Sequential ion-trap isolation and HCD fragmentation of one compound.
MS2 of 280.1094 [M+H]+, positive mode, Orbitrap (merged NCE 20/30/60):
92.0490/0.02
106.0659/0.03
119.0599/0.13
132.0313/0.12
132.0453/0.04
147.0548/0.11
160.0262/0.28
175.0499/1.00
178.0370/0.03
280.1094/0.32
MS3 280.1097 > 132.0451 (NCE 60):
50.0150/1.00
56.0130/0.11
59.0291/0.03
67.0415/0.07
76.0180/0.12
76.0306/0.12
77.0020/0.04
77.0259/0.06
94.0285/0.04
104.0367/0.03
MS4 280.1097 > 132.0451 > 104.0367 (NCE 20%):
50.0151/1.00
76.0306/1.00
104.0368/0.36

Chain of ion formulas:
C13H15FN3O3+ -(C8H8N2O)-> C5H7FNO2+
1. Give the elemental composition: C13H14FN3O3
2. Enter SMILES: COc1cccc2c(C(=O)N3CC(F)(CO)C3)cnn12
